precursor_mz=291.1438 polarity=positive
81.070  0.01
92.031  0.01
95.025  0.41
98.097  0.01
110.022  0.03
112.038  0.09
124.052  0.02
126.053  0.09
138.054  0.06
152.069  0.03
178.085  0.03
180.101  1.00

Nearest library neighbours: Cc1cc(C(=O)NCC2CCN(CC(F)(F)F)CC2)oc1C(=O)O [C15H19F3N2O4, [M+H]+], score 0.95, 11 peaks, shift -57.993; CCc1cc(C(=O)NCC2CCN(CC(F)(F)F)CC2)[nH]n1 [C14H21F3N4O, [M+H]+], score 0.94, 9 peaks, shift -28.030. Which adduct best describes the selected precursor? [M+H]+. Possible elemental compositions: C13H22O7 (-0.1 ppm), C12H17F3N4O (+3.7 ppm), C10H22N6S2 (+6.2 ppm), C9H18N6O5 (+9.2 ppm); 21 CHNOPSFCl formulas within 10 ppm. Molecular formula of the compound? C12H17F3N4O. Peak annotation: 180.101 C8H13F3N+; 126.053 C4H7F3N+; 95.025 C4H3N2O+. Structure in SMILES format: O=C(NCC1CCN(CC(F)(F)F)CC1)c1cc[nH]n1. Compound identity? N-{[1-(2,2,2-trifluoroethyl)piperidin-4-yl]methyl}-1H-pyrazole-3-carboxamide. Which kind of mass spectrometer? Bruker timsTOF Pro 2. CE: 40 eV.
